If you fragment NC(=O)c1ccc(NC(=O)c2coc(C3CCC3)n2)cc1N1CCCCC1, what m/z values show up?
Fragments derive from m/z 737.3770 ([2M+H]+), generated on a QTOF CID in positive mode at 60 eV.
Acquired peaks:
mz | INTENSITY | assignment
296.140 | 7 | C17H18N3O2+
324.133 | 2 | C18H18N3O3+
324.171 | 16 | C19H22N3O2+
341.160 | 14 | C18H21N4O3+
352.167 | 72 | C20H22N3O3+
369.193 | 100 | C20H25N4O3+
Collision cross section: 280.6
